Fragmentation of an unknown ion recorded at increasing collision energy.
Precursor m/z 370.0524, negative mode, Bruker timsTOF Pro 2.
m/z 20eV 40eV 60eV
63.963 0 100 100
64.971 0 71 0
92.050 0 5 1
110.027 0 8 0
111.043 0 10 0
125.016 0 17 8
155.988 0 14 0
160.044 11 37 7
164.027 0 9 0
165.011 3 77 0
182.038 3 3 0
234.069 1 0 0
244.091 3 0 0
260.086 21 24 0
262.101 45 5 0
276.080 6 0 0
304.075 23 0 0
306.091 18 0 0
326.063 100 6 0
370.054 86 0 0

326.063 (C15H17ClNO3S-) rules the low-energy spectrum, and 63.963 (O2S-) rules the high-energy one.
What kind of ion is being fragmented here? [M-H]-
Empirical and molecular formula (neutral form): C16H18ClNO5S
Suggested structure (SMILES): O=C(O)C1CCS(=O)(=O)C12CN(C(=O)CCc1ccccc1Cl)C2
